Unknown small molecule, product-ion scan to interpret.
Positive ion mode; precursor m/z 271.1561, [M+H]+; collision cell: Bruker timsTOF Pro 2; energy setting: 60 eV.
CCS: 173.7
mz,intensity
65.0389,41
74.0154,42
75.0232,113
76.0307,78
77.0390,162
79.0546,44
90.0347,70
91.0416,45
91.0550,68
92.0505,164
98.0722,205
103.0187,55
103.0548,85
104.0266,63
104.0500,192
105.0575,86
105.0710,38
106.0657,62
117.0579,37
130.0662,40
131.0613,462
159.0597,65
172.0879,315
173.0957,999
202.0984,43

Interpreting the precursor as [M+H]+ gives M = 271.1561 - 1.0073, i.e. 270.1488 Da.
Against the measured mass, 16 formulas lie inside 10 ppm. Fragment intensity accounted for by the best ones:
C12H19FN4O2 -1.4 ppm, 45%
C15H18N4O +2.8 ppm, 98%
C8H15FN10 +8.5 ppm, 95%
C12H22N4OS -9.7 ppm, 46%
Annotation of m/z 103.0187 as C7H3O+ requires C15H18N4O; C8H15FN10 cannot supply it.
Selected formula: C15H18N4O (error +2.8 ppm, RDBE 9).
Which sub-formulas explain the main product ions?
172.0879 C10H10N3+, loss of C5H9NO
104.0500 C7H6N+, loss of C8H13N3O
98.0722 C4H8N3+, loss of C11H11NO
92.0505 C6H6N+, loss of C9H13N3O
77.0390 C6H5+, loss of C9H14N4O; phenyl
Output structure Cc1nc(C)n(-c2ccc(C(=O)N3CCCC3)cc2)n1, formula C15H18N4O.
